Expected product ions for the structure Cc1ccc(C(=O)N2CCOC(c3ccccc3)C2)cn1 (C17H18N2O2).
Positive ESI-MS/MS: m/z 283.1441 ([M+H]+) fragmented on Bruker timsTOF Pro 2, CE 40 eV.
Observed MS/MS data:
122.060	999	C7H8NO+
94.066	229	C6H8N+
283.145	53	C17H19N2O2+
120.045	51	C7H6NO+
92.050	51	C6H6N+
93.057	48	C6H7N+
118.066	21	C8H8N+
